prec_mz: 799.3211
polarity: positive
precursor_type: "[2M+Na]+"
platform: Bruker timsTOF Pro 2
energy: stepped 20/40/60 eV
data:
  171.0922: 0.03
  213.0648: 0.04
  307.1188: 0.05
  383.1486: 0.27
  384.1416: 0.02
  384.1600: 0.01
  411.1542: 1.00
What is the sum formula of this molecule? C21H20N6O2. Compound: N-[(1-benzyl-1H-pyrazol-4-yl)methyl]-N-methyl-2-(4-oxo-3,4-dihydro-1,2,3-benzotriazin-3-yl)acetamide. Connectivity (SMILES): CN(Cc1cnn(Cc2ccccc2)c1)C(=O)Cn1nnc2ccccc2c1=O.
